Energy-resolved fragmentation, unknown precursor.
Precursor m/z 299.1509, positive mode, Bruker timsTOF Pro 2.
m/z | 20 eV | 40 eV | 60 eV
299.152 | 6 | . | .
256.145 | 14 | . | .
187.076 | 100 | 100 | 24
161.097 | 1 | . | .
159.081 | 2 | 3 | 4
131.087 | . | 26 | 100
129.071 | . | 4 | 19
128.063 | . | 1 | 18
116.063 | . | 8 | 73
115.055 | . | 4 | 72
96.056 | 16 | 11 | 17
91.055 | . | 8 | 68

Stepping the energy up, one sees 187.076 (C12H11O2+) lose its lead to 131.087 (C10H11+).
Q: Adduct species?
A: [M+H]+
Q: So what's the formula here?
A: C16H18N4O2
Q: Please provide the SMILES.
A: Cc1ccc(C)c2c(C)c(C(=O)NCc3cnn(C)n3)oc12
Q: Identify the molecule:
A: 3,4,7-trimethyl-N-[(2-methyl-2H-1,2,3-triazol-4-yl)methyl]-1-benzofuran-2-carboxamide
